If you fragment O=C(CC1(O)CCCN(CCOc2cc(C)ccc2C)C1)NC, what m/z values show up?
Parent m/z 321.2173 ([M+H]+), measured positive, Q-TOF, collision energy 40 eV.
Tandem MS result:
303.206: I = 0.088
244.170: I = 1.000
153.103: I = 0.079
150.094: I = 0.082
149.097: I = 0.165
138.092: I = 0.135
126.092: I = 0.159
123.105: I = 0.447
122.097: I = 0.197
110.096: I = 0.123
108.081: I = 0.212
96.081: I = 0.256
95.073: I = 0.235
82.065: I = 0.115
81.057: I = 0.105
80.050: I = 0.196
CCS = 179.6
